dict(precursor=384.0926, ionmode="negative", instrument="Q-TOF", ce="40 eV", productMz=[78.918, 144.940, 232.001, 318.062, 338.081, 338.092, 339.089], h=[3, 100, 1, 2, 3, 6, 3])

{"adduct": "[M+HCOO]-", "neutral_mass": "339.0946", "formula": "C15H22BrN3O", "fragments": "144.940 C3H2BrN2-; 78.918 Br-", "diagnostic_ions": "78.918 = bromide", "smiles": "CC(NC(=O)CCn1cc(Br)cn1)C1CC2CCC1C2"}
